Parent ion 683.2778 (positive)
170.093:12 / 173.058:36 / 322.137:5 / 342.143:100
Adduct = [2M+H]+
Formula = C16H18F3N3O2
Groups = lactam, tertiary amine, benzene ring, piperazine, trifluoromethyl
Smiles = Cc1cc(C(F)(F)F)ccc1CN1CCN2C(=O)C(=O)NCC2C1
Instrument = Bruker timsTOF Pro 2
Collision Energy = stepped 20/40/60 eV
Ccs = 260.9
